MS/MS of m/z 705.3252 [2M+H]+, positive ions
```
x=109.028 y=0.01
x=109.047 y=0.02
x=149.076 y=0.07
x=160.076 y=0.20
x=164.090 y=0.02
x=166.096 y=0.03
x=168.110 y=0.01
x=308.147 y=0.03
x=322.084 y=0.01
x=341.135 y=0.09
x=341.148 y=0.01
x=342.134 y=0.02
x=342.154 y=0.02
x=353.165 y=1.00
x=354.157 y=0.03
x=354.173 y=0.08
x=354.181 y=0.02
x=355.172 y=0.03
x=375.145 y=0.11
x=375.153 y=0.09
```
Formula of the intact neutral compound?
C21H21FN2O2
Which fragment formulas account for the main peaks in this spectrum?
353.165 C21H22FN2O2+; 149.076 C10H10F+
Which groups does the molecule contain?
amide; methoxy; benzene ring; indole; aryl fluoride
Translate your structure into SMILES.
COc1ccc2[nH]cc(CC(=O)NCC3(c4ccccc4F)CC3)c2c1
Instrument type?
Bruker timsTOF Pro 2
Which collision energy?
stepped 20/40/60 eV
CCS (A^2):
248.9
